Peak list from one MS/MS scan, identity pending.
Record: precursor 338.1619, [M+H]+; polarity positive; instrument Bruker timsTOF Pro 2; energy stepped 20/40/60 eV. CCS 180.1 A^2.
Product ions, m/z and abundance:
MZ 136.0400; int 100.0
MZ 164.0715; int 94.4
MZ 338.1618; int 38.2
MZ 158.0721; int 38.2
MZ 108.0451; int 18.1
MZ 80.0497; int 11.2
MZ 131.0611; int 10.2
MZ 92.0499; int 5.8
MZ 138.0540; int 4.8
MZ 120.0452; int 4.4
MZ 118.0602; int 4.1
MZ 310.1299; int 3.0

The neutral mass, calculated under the [M+H]+ assumption, is 338.1619 - 1.0073 = 337.1546 Da.
Of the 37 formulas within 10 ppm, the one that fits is C18H19N5O2 (+2.2 ppm, RDBE 12).
Peak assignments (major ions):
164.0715 C9H10NO2+, loss of C9H10N4
158.0721 C9H8N3+, loss of C9H12N2O2
136.0400 C7H6NO2+, loss of C11H14N4
131.0611 C8H7N2+, loss of C10H13N3O2
108.0451 C6H6NO+, loss of C12H14N4O
92.0499 C6H6N+, loss of C12H14N4O2
80.0497 C5H6N+, loss of C13H14N4O2
Fragments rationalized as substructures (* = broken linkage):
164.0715 *C(=O)c1ccc(C)nc1OCC
158.0721 *Cc1cccnc1-n1cccn1
136.0400 *Oc1nc(C)ccc1C(*)=O
108.0451 *Oc1nc(C)ccc1*
Solution: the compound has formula C18H19N5O2 and SMILES CCOc1nc(C)ccc1C(=O)NCc1cccnc1-n1cccn1.
